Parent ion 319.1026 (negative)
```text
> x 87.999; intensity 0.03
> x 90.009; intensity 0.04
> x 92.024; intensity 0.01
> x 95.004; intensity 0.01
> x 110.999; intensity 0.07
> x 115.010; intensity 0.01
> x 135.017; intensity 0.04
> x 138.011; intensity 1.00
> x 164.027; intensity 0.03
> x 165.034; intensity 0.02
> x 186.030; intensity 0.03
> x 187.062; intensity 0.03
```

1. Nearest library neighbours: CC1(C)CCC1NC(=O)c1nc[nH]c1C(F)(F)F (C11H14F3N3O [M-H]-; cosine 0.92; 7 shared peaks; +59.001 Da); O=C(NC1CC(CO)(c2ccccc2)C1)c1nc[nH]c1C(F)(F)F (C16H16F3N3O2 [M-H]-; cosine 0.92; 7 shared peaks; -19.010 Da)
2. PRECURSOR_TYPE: [M-H]-
3. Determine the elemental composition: C12H15F3N4O3
4. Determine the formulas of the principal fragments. 138.011 C5HFN3O-, 135.017 C4H2F3N2-, 90.009 C4N3-
5. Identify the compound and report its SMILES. CCOC(=O)N1CCC(NC(=O)c2nc[nH]c2C(F)(F)F)C1
6. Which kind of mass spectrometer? Bruker timsTOF Pro 2
7. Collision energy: 60 eV
8. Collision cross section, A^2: 174.9
